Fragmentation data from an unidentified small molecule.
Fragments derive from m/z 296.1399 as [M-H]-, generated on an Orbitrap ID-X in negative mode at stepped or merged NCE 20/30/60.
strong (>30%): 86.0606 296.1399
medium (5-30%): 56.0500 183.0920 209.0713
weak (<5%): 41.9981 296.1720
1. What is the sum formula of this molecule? C17H19N3O2
2. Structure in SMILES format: Cc1ccc(-c2cccnc2)cc1NC(=O)N1CCOCC1
